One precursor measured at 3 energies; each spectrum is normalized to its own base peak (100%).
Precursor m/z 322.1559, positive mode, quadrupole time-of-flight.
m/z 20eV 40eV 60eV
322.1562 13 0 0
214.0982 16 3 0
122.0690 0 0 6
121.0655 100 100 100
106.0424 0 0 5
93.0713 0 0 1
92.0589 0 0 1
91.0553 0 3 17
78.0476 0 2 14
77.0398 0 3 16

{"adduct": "[M+H]+", "formula": "C19H19N3O2", "name": "3-{[(4-methoxyphenyl)methyl]amino}-1-(3-methylphenyl)-1,2-dihydropyrazin-2-one", "smiles": "c1(-n2ccnc(NCc3ccc(OC)cc3)c2=O)cccc(C)c1"}
